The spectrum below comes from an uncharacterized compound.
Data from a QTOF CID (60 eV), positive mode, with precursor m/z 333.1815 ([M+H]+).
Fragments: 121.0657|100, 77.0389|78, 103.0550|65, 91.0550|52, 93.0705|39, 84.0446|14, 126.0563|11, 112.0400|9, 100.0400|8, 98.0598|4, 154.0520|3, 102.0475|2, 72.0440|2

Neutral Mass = 332.1736
Precursor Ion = C18H25N2O4+
Fragments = 126.0563 C6H8NO2+; 121.0657 C8H9O+; 112.0400 C5H6NO2+; 103.0550 C8H7+; 93.0705 C7H9+; 91.0550 C7H7+; 84.0446 C4H6NO+; 77.0389 C6H5+
Diagnostic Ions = 91.0550 = benzyl/tropylium, 77.0389 = phenyl
Formula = C18H24N2O4
Rdbe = 8
Smiles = CC(C)Oc1ccc(CCNC(=O)CCN2C(=O)CCC2=O)cc1
